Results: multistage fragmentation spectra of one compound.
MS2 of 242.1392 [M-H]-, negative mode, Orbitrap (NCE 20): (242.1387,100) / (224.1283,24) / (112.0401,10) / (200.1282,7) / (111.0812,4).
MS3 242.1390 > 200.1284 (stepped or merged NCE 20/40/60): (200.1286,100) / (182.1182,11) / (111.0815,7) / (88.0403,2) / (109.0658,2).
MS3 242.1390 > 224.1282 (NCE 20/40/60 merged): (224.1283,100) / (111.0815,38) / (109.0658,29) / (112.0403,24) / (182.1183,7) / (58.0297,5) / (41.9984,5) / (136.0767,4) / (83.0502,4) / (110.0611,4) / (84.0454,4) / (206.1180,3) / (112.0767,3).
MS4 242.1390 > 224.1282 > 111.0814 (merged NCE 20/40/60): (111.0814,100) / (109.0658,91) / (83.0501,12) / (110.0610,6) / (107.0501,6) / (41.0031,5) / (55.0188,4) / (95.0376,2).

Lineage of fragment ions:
C12H20NO4- -(C2H2O)-> C10H18NO3-
C12H20NO4- -(H2O)-> C12H18NO3- -(C5H7NO2)-> C7H11O-
1. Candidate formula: C12H21NO4
2. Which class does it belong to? Fatty acids and conjugates
3. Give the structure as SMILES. CC(=O)NC(C)C(=O)CCCCC(C)C(=O)O
